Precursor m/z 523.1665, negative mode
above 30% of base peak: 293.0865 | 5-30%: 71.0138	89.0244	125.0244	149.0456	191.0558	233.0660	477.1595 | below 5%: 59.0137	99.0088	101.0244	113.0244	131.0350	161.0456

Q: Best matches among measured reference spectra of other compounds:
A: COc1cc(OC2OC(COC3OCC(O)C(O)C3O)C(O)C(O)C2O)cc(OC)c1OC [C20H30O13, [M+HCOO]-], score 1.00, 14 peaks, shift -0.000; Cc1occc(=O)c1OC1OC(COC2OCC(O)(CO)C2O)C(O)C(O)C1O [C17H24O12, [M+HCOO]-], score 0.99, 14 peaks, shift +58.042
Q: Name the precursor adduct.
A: [M+HCOO]-
Q: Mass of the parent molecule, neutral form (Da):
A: 478.1686
Q: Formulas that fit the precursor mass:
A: C20H30O13 (-0.7 ppm), C16H27ClN8O7 (-1.7 ppm), C23H28F2N4OS2 (+2.2 ppm); 160 CHNOPSFCl formulas within 5 ppm
Q: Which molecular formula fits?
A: C20H30O13
Q: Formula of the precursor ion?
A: C21H31O15-
Q: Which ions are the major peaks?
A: 293.0865 C11H17O9-; 233.0660 C9H13O7-; 149.0456 C5H9O5-; 125.0244 C6H5O3-; 89.0244 C3H5O3-
Q: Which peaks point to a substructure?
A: 59.0137 = acetate or sugar cross-ring ion
Q: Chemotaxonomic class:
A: Organooxygen compounds / Carbohydrates and carbohydrate conjugates
Q: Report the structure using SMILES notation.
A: COc1cc(OC2OC(COC3OCC(O)(CO)C3O)C(O)C(O)C2O)cc(OC)c1OC
Q: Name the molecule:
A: Kelampayoside A
Q: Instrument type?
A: Orbitrap ID-X
Q: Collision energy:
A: 20% (normalized)
